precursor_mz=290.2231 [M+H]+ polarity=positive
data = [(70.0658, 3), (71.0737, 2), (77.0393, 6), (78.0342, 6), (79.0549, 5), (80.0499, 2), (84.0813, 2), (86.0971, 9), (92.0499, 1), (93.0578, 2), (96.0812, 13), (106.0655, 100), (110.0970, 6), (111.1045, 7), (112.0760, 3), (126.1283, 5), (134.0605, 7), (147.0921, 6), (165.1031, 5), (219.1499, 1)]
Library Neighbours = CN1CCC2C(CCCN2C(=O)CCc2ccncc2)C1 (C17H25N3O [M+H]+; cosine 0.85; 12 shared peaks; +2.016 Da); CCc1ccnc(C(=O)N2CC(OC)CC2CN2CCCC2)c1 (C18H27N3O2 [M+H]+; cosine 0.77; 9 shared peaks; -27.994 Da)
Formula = C17H27N3O
Groups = amide; tertiary amine; pyridine; pyrrolidine
Smiles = c1cc(CCC(=O)N(C)C(C)(C)CN2CCCC2)ccn1
Instrument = Bruker timsTOF Pro 2
Collision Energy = 60 eV
Ccs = 166.8
